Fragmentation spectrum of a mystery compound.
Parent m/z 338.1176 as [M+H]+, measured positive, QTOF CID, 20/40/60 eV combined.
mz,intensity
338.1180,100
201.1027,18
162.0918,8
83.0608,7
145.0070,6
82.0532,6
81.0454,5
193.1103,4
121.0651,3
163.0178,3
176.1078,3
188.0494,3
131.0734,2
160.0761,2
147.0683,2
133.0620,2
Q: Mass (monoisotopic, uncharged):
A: 337.1096
Q: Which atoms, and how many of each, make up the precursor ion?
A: C15H20N3O4S+
Q: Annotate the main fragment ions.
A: 162.0918 C10H12NO+; 145.0070 C4H5N2O2S+; 83.0608 C4H7N2+; 82.0532 C4H6N2+; 81.0454 C4H5N2+
Q: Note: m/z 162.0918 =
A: C10H12NO+
Q: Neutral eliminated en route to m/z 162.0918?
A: C5H8N2O3S
Q: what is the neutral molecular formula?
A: C15H19N3O4S
Q: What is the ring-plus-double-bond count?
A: 8
Q: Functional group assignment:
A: methoxy; sulfonamide; benzene ring; morpholine; imidazole
Q: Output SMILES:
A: COc1cccc(C2CN(S(=O)(=O)c3cn(C)cn3)CCO2)c1
